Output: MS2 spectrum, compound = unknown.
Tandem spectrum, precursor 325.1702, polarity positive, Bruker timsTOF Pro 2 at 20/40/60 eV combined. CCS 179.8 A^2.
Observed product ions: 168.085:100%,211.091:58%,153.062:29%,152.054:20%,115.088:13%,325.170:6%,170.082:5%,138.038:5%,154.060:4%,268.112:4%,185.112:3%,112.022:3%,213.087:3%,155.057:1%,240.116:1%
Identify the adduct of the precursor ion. [M+H]+. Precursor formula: C15H25N4O2S+. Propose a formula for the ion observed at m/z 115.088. C5H11N2O+. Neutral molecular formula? C15H24N4O2S. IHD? 6. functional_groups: amide, urea, thiazole. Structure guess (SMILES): CC(NC(=O)NCC(=O)NC1CC1)c1nc(C(C)(C)C)cs1.
